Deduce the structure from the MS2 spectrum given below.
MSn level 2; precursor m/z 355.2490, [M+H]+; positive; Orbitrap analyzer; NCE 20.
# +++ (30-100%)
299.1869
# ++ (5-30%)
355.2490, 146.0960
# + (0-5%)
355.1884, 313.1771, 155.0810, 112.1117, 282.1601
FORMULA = C21H30N4O
GROUPS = amide; primary amine; benzene ring; pyrrolidine; pyrazole
SMILES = CC(C)c1cc(C(=O)N2CC(N)C(c3ccccc3)C2)nn1C(C)(C)C
NAME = (3S,4R)-1-[1-tert-butyl-5-(propan-2-yl)-1H-pyrazole-3-carbonyl]-4-phenylpyrrolidin-3-amine
